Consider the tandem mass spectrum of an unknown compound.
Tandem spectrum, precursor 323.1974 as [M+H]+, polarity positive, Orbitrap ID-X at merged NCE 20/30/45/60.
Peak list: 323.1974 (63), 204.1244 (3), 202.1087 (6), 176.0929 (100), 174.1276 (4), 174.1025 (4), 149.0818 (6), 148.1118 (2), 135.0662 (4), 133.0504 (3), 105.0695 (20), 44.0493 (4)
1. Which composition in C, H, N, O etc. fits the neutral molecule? C18H22N6
2. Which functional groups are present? tertiary amine; aniline nitrogen; benzene ring; piperazine; imidazole; pyrimidine
3. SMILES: Cn1cnc2c(N3CCN(CCc4ccccc4)CC3)ncnc21
